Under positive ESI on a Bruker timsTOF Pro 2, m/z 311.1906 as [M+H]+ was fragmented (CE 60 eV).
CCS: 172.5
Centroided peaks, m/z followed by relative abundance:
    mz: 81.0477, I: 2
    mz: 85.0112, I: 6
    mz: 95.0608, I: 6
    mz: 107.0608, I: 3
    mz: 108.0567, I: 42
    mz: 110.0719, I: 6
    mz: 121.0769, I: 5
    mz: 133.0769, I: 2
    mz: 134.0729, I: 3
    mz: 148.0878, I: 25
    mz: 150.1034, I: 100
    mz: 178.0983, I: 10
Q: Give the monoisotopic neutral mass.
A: 310.1827
Q: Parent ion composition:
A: C15H27N4OS+
Q: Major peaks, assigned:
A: 178.0983 C9H12N3O+, 150.1034 C8H12N3+, 148.0878 C8H10N3+, 110.0719 C5H8N3+, 108.0567 C5H6N3+
Q: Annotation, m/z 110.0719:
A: C5H8N3+
Q: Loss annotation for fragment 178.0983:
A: C6H15NS
Q: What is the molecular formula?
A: C15H26N4OS
Q: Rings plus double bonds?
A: 5
Q: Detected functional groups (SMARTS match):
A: lactam, tertiary amine, thioether, pyrazole
Q: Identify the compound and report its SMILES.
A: CCN(CC)CCSC1CCCN(c2cnn(C)c2)C1=O
